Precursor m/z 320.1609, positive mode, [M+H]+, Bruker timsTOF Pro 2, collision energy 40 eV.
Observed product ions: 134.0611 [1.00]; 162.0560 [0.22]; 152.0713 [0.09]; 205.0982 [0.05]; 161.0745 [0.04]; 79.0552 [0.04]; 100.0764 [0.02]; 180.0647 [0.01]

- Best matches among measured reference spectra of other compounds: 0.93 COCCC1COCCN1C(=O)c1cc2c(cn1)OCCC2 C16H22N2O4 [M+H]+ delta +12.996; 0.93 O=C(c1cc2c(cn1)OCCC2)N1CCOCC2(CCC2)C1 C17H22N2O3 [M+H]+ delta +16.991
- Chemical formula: C16H21N3O4
- The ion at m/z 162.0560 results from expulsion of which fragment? C7H14N2O2
- Identify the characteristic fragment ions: 100.0764 = methylene-morpholinium
- Deduced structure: CC(=O)NCC1CN(C(=O)c2cc3c(cn2)OCCC3)CCO1
- Identify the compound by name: N-[(4-{2H,3H,4H-pyrano[2,3-c]pyridine-6-carbonyl}morpholin-2-yl)methyl]acetamide
